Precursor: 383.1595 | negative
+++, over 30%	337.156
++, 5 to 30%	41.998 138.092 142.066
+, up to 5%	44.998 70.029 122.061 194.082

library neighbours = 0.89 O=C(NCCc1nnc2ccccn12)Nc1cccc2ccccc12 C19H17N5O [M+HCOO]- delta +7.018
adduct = [M+HCOO]-
formula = C20H22N2O3
neutral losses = CH2O2 (formic acid from the adduct) to 337.156
diagnostic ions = 41.998 = cyanate
smiles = O=C(O)C12CCC(C(=O)NCCc3cnc4ccccc4c3)(CC1)C2
instrument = Orbitrap ID-X
collision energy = stepped or merged NCE 15/20/60
